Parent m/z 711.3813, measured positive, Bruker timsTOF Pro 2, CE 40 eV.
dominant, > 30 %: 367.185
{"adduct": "[2M+Na]+", "formula": "C17H24N6O2"}
